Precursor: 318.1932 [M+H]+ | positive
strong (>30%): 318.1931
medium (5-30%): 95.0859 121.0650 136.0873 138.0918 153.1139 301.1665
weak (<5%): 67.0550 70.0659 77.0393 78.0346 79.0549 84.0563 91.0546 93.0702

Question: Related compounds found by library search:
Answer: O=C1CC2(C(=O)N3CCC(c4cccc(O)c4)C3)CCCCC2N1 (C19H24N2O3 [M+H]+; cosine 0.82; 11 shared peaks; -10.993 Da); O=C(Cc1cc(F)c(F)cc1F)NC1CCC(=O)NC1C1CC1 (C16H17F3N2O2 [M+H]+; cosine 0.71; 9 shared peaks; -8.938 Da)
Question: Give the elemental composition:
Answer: C16H23N5O2
Question: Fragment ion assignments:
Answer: 301.1665 C16H21N4O2+, 138.0918 C8H12NO+, 136.0873 C7H10N3+, 121.0650 C8H9O+, 95.0859 C7H11+
Question: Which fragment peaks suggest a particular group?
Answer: 70.0659 = pyrrolinium (proline/pyrrolidine immonium)
Question: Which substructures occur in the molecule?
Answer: amide; lactam; pyrrolidine
Question: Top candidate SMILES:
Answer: Cc1nc(C2CCCN2C(=O)C23CCCCC2NC(=O)C3)n[nH]1
Question: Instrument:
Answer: Bruker timsTOF Pro 2
Question: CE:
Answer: stepped 20/40/60 eV
Question: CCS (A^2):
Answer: 171.1
